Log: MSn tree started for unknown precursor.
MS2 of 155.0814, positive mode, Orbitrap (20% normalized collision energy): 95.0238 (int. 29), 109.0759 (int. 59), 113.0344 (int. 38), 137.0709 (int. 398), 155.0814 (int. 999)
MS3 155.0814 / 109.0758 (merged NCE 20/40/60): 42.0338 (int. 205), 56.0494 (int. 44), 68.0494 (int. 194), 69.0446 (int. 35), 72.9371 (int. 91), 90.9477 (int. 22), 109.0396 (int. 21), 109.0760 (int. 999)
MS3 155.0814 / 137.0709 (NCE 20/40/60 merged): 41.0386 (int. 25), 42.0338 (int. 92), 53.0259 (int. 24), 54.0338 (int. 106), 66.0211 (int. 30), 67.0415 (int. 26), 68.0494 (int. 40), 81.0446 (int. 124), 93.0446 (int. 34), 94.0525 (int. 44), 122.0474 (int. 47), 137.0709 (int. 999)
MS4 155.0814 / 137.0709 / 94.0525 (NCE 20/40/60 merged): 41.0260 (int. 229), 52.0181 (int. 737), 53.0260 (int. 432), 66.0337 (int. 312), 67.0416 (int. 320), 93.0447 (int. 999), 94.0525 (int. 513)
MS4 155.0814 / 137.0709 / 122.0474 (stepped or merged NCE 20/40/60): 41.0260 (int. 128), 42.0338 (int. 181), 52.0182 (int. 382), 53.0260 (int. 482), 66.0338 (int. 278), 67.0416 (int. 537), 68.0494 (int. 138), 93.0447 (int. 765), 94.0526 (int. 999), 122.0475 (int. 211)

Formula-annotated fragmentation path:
C7H11N2O2+, minus CH2O2 gives C6H9N2+
C7H11N2O2+, minus H2O gives C7H9N2O+, minus C2H3O gives C5H6N2+
C7H11N2O2+, minus H2O gives C7H9N2O+, minus CH3 gives C6H6N2O+
Question: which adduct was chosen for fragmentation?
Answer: [M+H]+
Question: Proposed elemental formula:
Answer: C7H10N2O2
Question: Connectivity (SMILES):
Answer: CCc1cc(C(=O)O)nn1C
